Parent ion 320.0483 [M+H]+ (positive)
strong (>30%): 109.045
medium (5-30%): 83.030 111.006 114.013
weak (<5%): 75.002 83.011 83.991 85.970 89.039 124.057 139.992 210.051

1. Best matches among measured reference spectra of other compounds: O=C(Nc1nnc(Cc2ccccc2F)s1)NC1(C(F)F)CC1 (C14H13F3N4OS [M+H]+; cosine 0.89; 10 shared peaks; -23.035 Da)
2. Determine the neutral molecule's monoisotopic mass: 319.0402
3. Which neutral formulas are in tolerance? C14H7F2N3O4 (+1.8 ppm), C12H9F4N3OS (+2.4 ppm), C8H18ClN3O4S2 (-5.3 ppm); 76 CHNOPSFCl formulas within 10 ppm
4. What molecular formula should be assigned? C12H9F4N3OS
5. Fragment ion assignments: 111.006 C3H2F3O+, 109.045 C7H6F+, 83.011 C2H2F3+
6. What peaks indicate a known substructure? 109.045 = fluorobenzyl
7. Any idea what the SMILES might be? O=C(CC(F)(F)F)Nc1nnc(Cc2ccc(F)cc2)s1
8. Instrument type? Bruker timsTOF Pro 2
9. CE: 60 eV
10. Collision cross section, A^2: 167.1
